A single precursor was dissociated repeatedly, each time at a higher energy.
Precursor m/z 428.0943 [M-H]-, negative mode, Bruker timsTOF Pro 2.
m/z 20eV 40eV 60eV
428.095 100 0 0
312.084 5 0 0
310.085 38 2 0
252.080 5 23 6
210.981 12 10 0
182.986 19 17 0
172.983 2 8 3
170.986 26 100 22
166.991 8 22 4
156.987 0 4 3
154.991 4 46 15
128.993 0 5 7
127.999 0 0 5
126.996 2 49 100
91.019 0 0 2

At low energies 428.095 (C19H23ClNO6S-) dominates the spectrum; 126.996 (C6H4ClO-) does so at high energies.
fragments	310.085 C15H17ClNO4-, 252.080 C13H15ClNO2-, 210.981 C9H4ClO4-, 182.986 C8H4ClO3-, 170.986 C7H4ClO3-, 166.991 C8H4ClO2-, 154.991 C7H4ClO2-, 126.996 C6H4ClO-
formula	C19H24ClNO6S
smiles	O=C(OCC(=O)N(C1CCCCC1)C1CCS(=O)(=O)C1)c1cc(Cl)ccc1O
name	[cyclohexyl(1,1-dioxo-1lambda6-thiolan-3-yl)carbamoyl]methyl 5-chloro-2-hydroxybenzoate
